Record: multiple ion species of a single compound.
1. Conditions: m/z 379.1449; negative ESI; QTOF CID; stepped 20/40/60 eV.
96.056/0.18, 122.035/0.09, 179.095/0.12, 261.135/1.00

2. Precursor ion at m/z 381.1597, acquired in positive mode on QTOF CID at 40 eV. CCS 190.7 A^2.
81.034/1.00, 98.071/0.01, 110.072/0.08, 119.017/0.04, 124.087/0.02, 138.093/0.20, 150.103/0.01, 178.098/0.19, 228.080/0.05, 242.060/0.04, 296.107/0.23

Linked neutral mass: 380.1522 from 379.1449 as [M-H]-; 380.1524 from 381.1597 as [M+H]+
{"formula": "C17H24N4O4S", "fragments": "from the [M-H]- precursor, 261.135 C13H17N4O2-; 179.095 C8H11N4O-; 122.035 C5H4N3O-; 96.056 C4H6N3-", "smiles": "CCN(CC(=O)Nc1cc(C)nn1C1CCS(=O)(=O)C1)Cc1ccoc1"}
